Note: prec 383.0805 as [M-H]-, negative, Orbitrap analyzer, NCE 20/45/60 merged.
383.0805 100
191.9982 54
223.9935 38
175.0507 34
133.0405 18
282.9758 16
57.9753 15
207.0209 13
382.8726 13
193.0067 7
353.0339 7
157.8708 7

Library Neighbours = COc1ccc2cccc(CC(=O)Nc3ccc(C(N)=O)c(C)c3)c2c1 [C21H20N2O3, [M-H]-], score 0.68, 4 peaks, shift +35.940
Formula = C20H17ClN2O4
Fragments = 207.0209 C11H8ClO2-; 193.0067 C10H6ClO2-; 191.9982 C10H5ClO2-; 175.0507 C9H7N2O2-; 133.0405 C7H5N2O-
Groups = amide; methoxy; benzene ring; aryl chloride
Smiles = COc1cc(Cl)cc2c1OC=CC(C(=O)Nc1ccc(NC(C)=O)cc1)=C2
